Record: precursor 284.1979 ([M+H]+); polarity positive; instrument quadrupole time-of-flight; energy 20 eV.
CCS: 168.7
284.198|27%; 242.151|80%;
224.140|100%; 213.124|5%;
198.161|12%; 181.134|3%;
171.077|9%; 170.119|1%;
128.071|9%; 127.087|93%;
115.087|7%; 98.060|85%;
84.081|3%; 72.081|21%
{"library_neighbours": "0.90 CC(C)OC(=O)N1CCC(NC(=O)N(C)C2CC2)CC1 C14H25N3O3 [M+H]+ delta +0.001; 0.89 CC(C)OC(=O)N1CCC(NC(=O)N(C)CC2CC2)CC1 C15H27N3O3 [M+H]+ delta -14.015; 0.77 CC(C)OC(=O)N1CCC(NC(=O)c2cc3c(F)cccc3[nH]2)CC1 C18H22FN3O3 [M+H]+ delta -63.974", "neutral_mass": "283.1896", "formula": "C14H25N3O3", "precursor_ion": "C14H26N3O3+", "fragments": "242.151 C11H20N3O3+, 224.140 C11H18N3O2+, 127.087 C6H11N2O+, 98.060 C5H8NO+, 72.081 C4H10N+", "diagnostic_ions": "84.081 = tetrahydropyridinium (piperidine type)", "smiles": "CC(C)OC(=O)N1CCC(NC(=O)N2CCCC2)CC1"}
